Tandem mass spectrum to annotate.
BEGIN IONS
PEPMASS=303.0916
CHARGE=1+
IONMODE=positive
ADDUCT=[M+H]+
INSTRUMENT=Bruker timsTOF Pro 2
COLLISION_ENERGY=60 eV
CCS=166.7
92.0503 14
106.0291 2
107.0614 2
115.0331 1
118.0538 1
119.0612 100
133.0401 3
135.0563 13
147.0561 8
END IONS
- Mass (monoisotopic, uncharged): 302.0837
- Calculated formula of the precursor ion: C14H15N4O2S+
- m/z 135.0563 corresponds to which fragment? C7H7N2O+
- If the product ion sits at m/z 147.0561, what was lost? C6H8N2OS
- Formula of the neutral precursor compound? C14H14N4O2S
- Which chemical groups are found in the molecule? amide, lactam, benzene ring
- Connectivity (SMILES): c1ccc2c(c1)N(C(=O)c1snnc1CC)CCC(=O)N2
